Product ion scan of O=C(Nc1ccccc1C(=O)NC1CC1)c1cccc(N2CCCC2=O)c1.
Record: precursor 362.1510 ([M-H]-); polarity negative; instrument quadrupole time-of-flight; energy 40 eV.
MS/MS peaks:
# large (above 30% of base peak)
145.041 [C8H5N2O-], 160.076 [C10H10NO-], 279.115 [C17H15N2O2-], 304.111 [C18H14N3O2-]
# medium (5-30%)
84.045 [C4H6NO-], 118.030 [C7H4NO-], 183.056 [C11H7N2O-], 201.067 [C11H9N2O2-], 204.065, 243.114, 277.098 [C17H13N2O2-], 344.140 [C21H18N3O2-], 362.152 [C21H20N3O3-]
# small (below 5%)
92.051 [C6H6N-], 251.118 [C16H15N2O-]
CCS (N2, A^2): 192.2
